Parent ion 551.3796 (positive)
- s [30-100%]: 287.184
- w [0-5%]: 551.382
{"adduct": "[2M+Na]+", "neutral_mass": "264.1950", "formula": "C14H24N4O", "instrument": "Bruker timsTOF Pro 2", "collision_energy": "20/40/60 eV combined", "ccs": "255.3"}
